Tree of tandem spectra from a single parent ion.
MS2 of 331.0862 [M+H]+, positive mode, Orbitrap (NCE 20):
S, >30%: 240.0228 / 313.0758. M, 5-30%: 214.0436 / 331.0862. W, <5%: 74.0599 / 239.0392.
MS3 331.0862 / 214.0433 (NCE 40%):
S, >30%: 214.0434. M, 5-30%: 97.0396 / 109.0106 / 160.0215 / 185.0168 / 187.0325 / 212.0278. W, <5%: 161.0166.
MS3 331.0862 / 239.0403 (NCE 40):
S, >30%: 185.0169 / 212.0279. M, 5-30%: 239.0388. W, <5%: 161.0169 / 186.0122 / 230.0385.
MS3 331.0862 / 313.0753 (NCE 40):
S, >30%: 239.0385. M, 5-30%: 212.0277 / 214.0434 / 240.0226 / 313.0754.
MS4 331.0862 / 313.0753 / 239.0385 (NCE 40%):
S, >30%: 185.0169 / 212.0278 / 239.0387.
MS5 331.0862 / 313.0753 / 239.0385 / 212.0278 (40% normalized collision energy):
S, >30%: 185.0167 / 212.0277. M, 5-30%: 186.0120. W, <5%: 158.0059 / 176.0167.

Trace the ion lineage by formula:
C15H15N4O3S+, minus C4H7NO3 gives C11H8N3S+
C15H15N4O3S+, minus H2O gives C15H13N4O2S+, minus C3H6O2 gives C12H7N4S+, minus CHN gives C11H6N3S+
- Molecular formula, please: C15H14N4O3S
- Resolved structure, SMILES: n1ccnc(C(=O)NC(CO)CO)c1-c1nc2ccccc2s1
